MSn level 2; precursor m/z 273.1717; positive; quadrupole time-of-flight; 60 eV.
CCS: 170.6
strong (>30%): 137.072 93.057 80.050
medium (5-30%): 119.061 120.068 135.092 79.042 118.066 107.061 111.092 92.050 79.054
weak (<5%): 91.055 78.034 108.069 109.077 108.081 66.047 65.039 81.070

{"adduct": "[M+H]+", "formula": "C15H20N4O", "name": "N-ethyl-1,3,5-trimethyl-N-[(pyridin-4-yl)methyl]-1H-pyrazole-4-carboxamide", "smiles": "CCN(Cc1ccncc1)C(=O)c1c(C)nn(C)c1C"}
